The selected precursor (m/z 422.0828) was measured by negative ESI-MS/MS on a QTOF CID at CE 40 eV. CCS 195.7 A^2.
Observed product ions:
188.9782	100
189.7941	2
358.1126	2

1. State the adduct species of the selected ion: [M+HCOO]-
2. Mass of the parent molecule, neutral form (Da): 377.0852
3. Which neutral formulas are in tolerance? C12H14ClF6N5 (+1.1 ppm), C19H20ClNO3S (-1.7 ppm), C10H18F6NO5P (+5.1 ppm), C10H21FN3O7PS (+6.4 ppm); 138 CHNOPSFCl formulas within 10 ppm
4. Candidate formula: C19H20ClNO3S
5. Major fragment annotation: 188.9782 C7H6ClO2S-
6. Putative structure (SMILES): CS(=O)(=O)c1ccc(Cl)c(C(=O)NCC(c2ccccc2)C2CC2)c1
